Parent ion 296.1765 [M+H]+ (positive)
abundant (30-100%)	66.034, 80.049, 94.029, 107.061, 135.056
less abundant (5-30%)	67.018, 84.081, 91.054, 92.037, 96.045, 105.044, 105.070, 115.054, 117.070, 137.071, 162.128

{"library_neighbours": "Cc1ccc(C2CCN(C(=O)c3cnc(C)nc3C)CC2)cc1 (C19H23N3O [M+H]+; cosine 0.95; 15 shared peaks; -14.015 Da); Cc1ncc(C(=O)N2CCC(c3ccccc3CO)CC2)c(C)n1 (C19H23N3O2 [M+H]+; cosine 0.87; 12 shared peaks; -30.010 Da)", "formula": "C18H21N3O", "fragments": "107.061 C6H7N2+, 80.049 C5H6N+, 66.034 C4H4N+", "smiles": "Cc1ncc(C(=O)N2CCC(c3ccccc3)CC2)c(C)n1", "name": "2,4-dimethyl-5-(4-phenylpiperidine-1-carbonyl)pyrimidine", "instrument": "Bruker timsTOF Pro 2", "collision_energy": "60 eV", "ccs": "180.0"}
